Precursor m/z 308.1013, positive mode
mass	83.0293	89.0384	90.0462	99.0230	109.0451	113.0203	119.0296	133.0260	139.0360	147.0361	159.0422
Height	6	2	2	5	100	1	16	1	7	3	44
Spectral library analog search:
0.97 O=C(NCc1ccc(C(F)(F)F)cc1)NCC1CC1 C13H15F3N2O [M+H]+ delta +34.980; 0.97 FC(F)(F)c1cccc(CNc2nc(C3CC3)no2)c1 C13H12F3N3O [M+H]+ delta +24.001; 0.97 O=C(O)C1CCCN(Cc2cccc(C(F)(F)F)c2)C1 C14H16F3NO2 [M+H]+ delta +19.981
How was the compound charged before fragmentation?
[M+H]+
Q: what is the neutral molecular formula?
C15H12F3N3O
Canonical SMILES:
Cc1nn(Cc2ccc(C(F)(F)F)cc2)c(=O)c(C#N)c1C
Identify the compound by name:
5,6-dimethyl-3-oxo-2-{[4-(trifluoromethyl)phenyl]methyl}-2,3-dihydropyridazine-4-carbonitrile
MS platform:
Bruker timsTOF Pro 2
Energy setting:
60 eV
CCS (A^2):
169.1
